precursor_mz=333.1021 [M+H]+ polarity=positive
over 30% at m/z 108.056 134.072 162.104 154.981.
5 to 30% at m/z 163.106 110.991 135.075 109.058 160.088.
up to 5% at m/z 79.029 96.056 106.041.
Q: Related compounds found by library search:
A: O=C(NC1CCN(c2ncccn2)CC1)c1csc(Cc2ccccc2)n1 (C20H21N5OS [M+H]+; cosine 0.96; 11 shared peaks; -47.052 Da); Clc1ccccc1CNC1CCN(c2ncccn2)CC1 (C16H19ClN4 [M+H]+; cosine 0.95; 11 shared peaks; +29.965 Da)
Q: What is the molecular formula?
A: C15H16N4O3S
Q: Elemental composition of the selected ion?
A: C15H17N4O3S+
Q: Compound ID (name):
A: 5-{[1-(pyrimidin-2-yl)piperidin-4-yl]carbamoyl}thiophene-2-carboxylic acid
Q: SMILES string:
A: O=C(O)c1ccc(C(=O)NC2CCN(c3ncccn3)CC2)s1
Q: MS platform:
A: Bruker timsTOF Pro 2
Q: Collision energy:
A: 40 eV
Q: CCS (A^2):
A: 178.4
